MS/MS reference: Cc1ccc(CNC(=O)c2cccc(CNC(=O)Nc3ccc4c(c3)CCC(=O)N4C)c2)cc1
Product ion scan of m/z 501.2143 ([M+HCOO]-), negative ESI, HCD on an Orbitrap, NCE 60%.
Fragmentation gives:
# 30-100%
175.087 160.064
# 5-30%
279.113 132.045 118.066 44.998 41.998
# 0-5%
251.118 116.050
